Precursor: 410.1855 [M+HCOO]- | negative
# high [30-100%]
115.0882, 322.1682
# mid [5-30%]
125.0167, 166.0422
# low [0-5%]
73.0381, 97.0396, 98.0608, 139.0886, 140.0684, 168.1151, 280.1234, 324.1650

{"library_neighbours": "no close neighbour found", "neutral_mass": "365.1870", "formula": "C19H28ClN3O2", "smiles": "CC(=O)NC(C(=O)NC1CCN(Cc2ccc(Cl)cc2)CC1)C(C)C", "name": "N-{1-[(4-chlorophenyl)methyl]piperidin-4-yl}-2-acetamido-3-methylbutanamide", "instrument": "Bruker timsTOF Pro 2", "collision_energy": "60 eV", "ccs": "203.8"}
